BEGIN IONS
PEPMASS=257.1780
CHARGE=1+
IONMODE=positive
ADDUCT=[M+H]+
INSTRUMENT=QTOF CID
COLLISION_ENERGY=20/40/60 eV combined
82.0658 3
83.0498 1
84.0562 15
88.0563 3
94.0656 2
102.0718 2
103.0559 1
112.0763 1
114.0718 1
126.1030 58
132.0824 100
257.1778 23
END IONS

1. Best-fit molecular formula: C12H21FN4O
2. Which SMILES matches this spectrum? CCCn1c(C)nnc1CN1CC(F)CC1CO
3. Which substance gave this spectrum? [(2S,4S)-4-fluoro-1-[(5-methyl-4-propyl-4H-1,2,4-triazol-3-yl)methyl]pyrrolidin-2-yl]methanol
